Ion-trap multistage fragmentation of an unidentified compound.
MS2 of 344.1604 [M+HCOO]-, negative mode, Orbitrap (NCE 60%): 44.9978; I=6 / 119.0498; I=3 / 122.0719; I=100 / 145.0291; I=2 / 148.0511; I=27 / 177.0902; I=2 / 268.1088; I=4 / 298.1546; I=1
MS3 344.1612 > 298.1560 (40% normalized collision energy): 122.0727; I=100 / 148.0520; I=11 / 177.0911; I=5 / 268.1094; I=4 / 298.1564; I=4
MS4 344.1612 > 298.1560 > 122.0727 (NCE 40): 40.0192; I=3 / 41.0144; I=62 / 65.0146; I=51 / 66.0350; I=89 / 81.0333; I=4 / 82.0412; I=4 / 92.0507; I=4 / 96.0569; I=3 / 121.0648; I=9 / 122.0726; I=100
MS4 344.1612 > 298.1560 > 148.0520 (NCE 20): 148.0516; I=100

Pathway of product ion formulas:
C18H22N3O4- -(CH2O2)-> C17H20N3O2- -(C11H12O2)-> C6H8N3-
C18H22N3O4- -(CH2O2)-> C17H20N3O2- -(C10H14O)-> C7H6N3O-
Formula: C17H21N3O2
Smiles: COc1ccc(CC(C)C(=O)Nc2cc(C3CC3)[nH]n2)cc1
